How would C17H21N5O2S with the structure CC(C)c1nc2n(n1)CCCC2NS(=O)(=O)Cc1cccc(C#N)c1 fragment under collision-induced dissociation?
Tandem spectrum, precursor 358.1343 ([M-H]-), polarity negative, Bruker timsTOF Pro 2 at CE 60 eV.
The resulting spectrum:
- LESS ABUNDANT (5-30%): 63.962	77.964	175.099
- ABUNDANT (>30%): 116.051
